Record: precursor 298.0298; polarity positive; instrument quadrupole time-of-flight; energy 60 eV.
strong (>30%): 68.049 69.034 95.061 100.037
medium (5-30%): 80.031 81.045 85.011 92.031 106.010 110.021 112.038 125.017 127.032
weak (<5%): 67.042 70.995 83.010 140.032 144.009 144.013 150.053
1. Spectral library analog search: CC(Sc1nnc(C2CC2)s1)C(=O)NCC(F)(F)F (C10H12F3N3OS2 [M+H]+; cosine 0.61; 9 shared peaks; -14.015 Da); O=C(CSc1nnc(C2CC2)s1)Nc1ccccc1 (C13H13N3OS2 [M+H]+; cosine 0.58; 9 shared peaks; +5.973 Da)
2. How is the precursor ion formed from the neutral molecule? [M+H]+
3. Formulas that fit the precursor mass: C11H8FN3O4S (+1.9 ppm), C9H10F3N3OS2 (+2.6 ppm), C10H7N3O8 (-2.7 ppm), C7H12F4NO3PS (+4.6 ppm), C11H8F5NOS (-7.2 ppm); 61 CHNOPSFCl formulas within 10 ppm
4. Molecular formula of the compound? C9H10F3N3OS2
5. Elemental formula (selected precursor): C9H11F3N3OS2+
6. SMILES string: O=C(CSc1nnc(C2CC2)s1)NCC(F)(F)F
